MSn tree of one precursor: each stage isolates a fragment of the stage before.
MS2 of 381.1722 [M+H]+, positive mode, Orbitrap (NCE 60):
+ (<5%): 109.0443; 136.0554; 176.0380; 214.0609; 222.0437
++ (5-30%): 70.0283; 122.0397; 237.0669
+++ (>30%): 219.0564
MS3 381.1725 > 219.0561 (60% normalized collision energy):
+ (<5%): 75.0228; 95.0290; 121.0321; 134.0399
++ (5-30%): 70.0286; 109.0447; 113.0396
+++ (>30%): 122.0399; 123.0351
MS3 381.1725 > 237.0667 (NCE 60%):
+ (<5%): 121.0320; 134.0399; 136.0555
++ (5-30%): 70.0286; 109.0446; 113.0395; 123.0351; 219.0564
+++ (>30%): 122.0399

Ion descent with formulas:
C21H22FN4O2+ -(C10H14N2)-> C11H8FN2O2+
C21H22FN4O2+ -(C7H13FN2)-> C14H9N2O2+
{"formula": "C21H21FN4O2", "smiles": "C1CN(C(=O)c2nn(-c3ccc(F)cc3)cc2OC)CCN1c1ccccc1"}
